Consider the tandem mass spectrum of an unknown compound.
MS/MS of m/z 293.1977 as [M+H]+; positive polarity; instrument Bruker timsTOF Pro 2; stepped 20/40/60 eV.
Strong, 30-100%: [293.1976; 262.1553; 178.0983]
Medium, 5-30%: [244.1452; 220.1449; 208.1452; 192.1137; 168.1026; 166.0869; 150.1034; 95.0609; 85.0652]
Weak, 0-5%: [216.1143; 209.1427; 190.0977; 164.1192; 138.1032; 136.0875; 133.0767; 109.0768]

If [M+H]+ is correct, the neutral compound is 293.1977 - 1.0073 = 292.1904 Da.
There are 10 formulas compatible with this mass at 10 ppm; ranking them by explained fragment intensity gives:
C15H24N4O2 +1.7 ppm, 95%
C8H21FN10O +7.0 ppm, 87%
C13H29N2O3P -4.0 ppm, 81%
C14H29ClN2O2 -4.6 ppm, 69%
C10H25ClN8 +4.6 ppm, 67%
C15H24N4O2 explains the most fragment signal, so it is taken as the formula (+1.7 ppm, 6 rings plus double bonds).
Working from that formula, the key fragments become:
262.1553 C14H20N3O2+, loss of methylamine (CH5N)
220.1449 C12H18N3O+, loss of C3H7NO
208.1452 C11H18N3O+, loss of C4H7NO
178.0983 C9H12N3O+, loss of C6H13NO
150.1034 C8H12N3+, loss of C7H13NO2
95.0609 C5H7N2+, loss of C10H18N2O2
85.0652 C5H9O+, loss of C10H16N4O
Assigned: (5R,6R)-1-methyl-6-(1-methyl-1H-pyrazol-5-yl)-5-[(oxan-3-yl)amino]piperidin-2-one / C15H24N4O2 / C1OCCCC1NC1CCC(=O)N(C)C1c1ccnn1C
